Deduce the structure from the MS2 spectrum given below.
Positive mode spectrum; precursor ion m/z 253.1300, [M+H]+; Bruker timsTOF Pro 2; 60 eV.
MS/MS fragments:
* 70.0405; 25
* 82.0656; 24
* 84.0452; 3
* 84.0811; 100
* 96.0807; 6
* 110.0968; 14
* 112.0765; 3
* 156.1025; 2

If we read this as [M+H]+, the neutral should be 253.1300 - 1.0073 = 252.1227 Da.
11 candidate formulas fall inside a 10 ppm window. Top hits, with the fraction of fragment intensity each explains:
C11H16N4O3 +1.9 ppm, 100%
C8H17FN4O4 -2.6 ppm, 100%
C9H21N2O4P -4.6 ppm, 100%
C9H13FN8 -7.9 ppm, 96%
Equal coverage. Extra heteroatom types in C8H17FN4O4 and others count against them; C11H16N4O3 stands (+1.9 ppm, RDBE 6).
Candidate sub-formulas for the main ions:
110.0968 C7H12N+, loss of C4H5N3O3
96.0807 C6H10N+, loss of C5H7N3O3
84.0811 C5H10N+, loss of C6H7N3O3; tetrahydropyridinium (piperidine type)
82.0656 C5H8N+, loss of C6H9N3O3
70.0405 C2H4N3+, loss of C9H13NO3
Structure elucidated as O=C(C(C)n1cncn1)N1CCCCC1C(=O)O; its formula is C11H16N4O3.
